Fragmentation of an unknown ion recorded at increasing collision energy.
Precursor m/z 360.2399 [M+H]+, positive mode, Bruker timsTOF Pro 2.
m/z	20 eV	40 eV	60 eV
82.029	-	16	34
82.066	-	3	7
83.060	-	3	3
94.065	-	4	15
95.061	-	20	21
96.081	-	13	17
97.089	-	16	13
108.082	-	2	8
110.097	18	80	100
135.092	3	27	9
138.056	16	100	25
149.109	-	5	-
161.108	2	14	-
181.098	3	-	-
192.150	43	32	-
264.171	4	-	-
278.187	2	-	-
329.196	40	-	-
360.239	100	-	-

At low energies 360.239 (C19H30N5O2+) dominates the spectrum; 110.097 (C7H12N+) does so at high energies.
Top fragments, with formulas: 329.196 C18H25N4O2+, 192.150 C11H18N3+, 161.108 C10H13N2+, 138.056 C7H8NO2+, 135.092 C8H11N2+, 110.097 C7H12N+, 97.089 C6H11N+, 96.081 C6H10N+. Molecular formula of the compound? C19H29N5O2. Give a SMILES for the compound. CCc1onc(C)c1C(=O)N(C)CC1CCCN(C)C1c1ccnn1C.
